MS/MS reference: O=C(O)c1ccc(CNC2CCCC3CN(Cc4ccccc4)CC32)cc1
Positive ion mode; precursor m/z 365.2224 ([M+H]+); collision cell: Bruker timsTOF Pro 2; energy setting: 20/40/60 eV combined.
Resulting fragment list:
dominant (30-100%) | 91.0545 / 365.2235
intermediate (5-30%) | 95.0859 / 122.0963 / 135.0445 / 214.1594
minor (0-5%) | 107.0493 / 120.0815 / 134.0966
